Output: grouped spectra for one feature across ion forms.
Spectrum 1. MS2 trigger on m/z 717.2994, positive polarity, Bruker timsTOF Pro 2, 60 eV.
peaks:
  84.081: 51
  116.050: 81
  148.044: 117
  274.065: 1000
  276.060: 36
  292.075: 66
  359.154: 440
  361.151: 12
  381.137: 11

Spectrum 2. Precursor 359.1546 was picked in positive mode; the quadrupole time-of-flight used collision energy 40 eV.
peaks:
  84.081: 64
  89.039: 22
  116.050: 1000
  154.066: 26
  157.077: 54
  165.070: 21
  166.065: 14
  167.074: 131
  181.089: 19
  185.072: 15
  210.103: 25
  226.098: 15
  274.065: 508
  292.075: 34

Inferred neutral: 358.1461 from 717.2994 as [2M+H]+, 358.1473 from 359.1546 as [M+H]+
1. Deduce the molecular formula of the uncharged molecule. C18H22N4O2S
2. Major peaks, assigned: from the [2M+H]+ precursor, 274.065 C13H12N3O2S+, 148.044 C5H10NO2S+, 116.050 C8H6N+, 84.081 C5H10N+
3. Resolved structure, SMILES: C(c1ccccc1C#N)n1nc(C)c(S(=O)(=O)N2CCCCC2)c1C
